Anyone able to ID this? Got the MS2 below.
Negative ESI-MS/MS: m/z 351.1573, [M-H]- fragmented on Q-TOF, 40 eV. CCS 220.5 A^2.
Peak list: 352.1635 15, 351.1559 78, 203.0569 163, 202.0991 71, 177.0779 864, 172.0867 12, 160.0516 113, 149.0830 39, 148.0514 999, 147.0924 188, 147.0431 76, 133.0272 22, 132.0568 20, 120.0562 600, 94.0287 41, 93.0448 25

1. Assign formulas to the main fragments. 203.0569 C9H7N4O2-, 202.0991 C11H12N3O-, 177.0779 C8H9N4O-, 160.0516 C8H6N3O-, 149.0830 C7H9N4-, 148.0514 C7H6N3O-, 147.0924 C9H11N2-, 120.0562 C6H6N3-
2. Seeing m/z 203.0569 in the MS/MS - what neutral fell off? C9H12N2
3. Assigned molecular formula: C18H20N6O2
4. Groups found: amide, aniline nitrogen, pyridine, furan
5. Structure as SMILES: O=C(NCCc1nnc(-c2ccco2)[nH]1)c1ccc(NCC2CC2)nc1
